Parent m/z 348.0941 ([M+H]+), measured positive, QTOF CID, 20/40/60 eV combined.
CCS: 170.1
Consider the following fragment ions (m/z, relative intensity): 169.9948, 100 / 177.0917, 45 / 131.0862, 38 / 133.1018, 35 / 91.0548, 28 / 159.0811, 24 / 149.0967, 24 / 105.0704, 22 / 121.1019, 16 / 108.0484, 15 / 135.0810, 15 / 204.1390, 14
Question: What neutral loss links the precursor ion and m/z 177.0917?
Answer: C3H9NO3S2
Question: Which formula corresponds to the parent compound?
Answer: C14H21NO5S2
Question: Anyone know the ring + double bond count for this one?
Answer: 5
Question: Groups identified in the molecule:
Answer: carboxylic acid; sulfonamide; benzene ring
Question: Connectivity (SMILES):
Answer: Cc1cc(C)c(S(=O)(=O)NCCS(C)=O)c(C)c1CC(=O)O
